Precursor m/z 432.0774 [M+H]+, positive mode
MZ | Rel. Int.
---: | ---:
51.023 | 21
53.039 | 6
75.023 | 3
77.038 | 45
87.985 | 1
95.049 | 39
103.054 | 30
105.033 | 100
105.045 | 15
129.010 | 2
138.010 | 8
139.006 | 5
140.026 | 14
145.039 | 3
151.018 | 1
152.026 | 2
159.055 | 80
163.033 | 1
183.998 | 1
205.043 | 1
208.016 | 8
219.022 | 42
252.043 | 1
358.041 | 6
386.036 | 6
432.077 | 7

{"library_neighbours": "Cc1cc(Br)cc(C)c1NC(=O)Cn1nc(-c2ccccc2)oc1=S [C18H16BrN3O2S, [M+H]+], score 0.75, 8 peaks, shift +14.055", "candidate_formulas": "C12H22ClN5O6S2 (+0.3 ppm), C20H18ClN3O4S (-1.2 ppm), C17H16ClF2N3O6 (+1.3 ppm), C26H13ClF3N (+2.9 ppm), C16H11ClF5N7 (+3.9 ppm); 144 CHNOPSFCl formulas within 5 ppm", "formula": "C20H18ClN3O4S", "fragments": "219.022 C10H7N2O2S+, 208.016 C10H7ClNO2+, 140.026 C7H7ClN+, 138.010 C7H5ClN+, 77.038 C6H5+", "diagnostic_ions": "77.038 = phenyl", "rdbe": "13", "smiles": "CCOC(=O)CN(C(=O)CSc1nnc(-c2ccccc2)o1)c1ccc(Cl)cc1", "instrument": "Orbitrap ID-X, MSn scans merged into one pseudo-MS2", "collision_energy": "NCE 20/30/40/60 merged"}
